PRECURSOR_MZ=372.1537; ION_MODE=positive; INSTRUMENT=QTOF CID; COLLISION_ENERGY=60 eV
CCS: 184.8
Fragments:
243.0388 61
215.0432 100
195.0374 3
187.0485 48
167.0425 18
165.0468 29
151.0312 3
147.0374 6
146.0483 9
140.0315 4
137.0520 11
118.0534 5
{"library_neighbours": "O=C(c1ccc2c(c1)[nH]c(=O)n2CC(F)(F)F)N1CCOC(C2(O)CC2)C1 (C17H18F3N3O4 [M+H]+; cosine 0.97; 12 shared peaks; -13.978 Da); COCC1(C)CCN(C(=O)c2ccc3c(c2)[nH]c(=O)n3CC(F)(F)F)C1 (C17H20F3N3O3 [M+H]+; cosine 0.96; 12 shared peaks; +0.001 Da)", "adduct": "[M+H]+", "neutral_mass": "371.1457", "formula": "C17H20F3N3O3", "groups": "amide, benzene ring, imidazole, trifluoromethyl", "name": "N-ethyl-2-oxo-N-[(oxolan-3-yl)methyl]-1-(2,2,2-trifluoroethyl)-2,3-dihydro-1H-1,3-benzodiazole-5-carboxamide", "smiles": "CCN(CC1CCOC1)C(=O)c1ccc2c(c1)[nH]c(=O)n2CC(F)(F)F"}
